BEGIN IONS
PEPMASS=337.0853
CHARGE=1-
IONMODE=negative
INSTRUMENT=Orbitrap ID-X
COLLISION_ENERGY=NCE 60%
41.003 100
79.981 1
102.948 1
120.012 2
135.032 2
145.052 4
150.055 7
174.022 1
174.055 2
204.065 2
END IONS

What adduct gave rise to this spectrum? [M-H]-
Formula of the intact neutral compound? C15H18N2O5S
PRECURSOR_FORMULA: C15H17N2O5S-
How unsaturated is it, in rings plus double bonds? 8
SMILES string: COC(=O)c1ccc(NC(=O)C2CN(S(=O)(=O)C3CC3)C2)cc1
